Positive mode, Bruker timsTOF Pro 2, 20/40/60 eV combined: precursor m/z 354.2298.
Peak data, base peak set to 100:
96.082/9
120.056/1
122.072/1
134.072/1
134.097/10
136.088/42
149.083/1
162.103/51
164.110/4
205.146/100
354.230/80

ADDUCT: [M+H]+
FORMULA: C20H27N5O
SMILES: Cc1cc(C)cc(NC(=O)CN2CCCC(c3nncn3C3CC3)C2)c1
